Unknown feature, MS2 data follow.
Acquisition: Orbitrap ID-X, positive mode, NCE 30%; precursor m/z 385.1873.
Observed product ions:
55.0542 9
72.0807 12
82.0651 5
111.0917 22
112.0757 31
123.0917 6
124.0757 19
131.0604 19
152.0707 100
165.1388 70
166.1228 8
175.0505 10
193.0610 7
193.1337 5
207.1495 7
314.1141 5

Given [M+H]+, one obtains M = 385.1873 - 1.0073 = 384.1800 Da.
Considering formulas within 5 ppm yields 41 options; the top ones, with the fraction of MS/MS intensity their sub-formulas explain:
C20H24N4O4 +0.7 ppm, 100%
C13H24N10O2S -1.1 ppm, 98%
C17H25FN4O5 -2.3 ppm, 98%
C15H25ClN8O2 +2.9 ppm, 98%
Tie-break: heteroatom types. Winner C20H24N4O4 (+0.7 ppm, RDBE 11); runner-up C13H24N10O2S needs more element kinds.
The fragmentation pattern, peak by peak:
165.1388 C10H17N2+, loss of C10H8N2O4
152.0707 C8H10NO2+, loss of C12H15N3O2
131.0604 C8H7N2+, loss of C12H18N2O4
124.0757 C7H10NO+, loss of C13H15N3O3
112.0757 C6H10NO+, loss of C14H15N3O3
111.0917 C6H11N2+, loss of C14H14N2O4
72.0807 C4H10N+, loss of C16H15N3O4
Record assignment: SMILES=O=C(NCC1CC1)C1CCCN(C(=O)Cn2nc(-c3ccccc3)oc2=O)C1; formula=C20H24N4O4
